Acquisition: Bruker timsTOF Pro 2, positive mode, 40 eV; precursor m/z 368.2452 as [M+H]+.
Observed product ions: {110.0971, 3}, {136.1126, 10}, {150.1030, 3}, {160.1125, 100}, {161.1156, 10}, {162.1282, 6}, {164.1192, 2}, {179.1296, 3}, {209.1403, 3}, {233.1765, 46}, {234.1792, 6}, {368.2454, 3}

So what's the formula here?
C21H29N5O
Molecular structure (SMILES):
C(C)c1nc(C2CCN(C3CCCN(c4ccc(C)cc4)C3=O)CC2)n[nH]1
